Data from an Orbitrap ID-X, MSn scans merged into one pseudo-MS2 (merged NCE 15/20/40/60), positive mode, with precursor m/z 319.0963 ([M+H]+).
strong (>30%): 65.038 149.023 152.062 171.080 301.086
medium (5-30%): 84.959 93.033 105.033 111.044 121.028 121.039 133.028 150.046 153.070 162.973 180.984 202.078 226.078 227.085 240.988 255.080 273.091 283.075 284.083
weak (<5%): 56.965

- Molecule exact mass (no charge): 318.0892
- What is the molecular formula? C20H14O4
- Which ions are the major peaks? 301.086 C20H13O3+, 171.080 C12H11O+, 152.062 C12H8+, 149.023 C8H5O3+, 65.038 C5H5+
- How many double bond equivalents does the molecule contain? 14
- Output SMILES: O=C(O)c1ccccc1C(=O)c1ccc(O)c(-c2ccccc2)c1
- Chemical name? Fendizoic acid
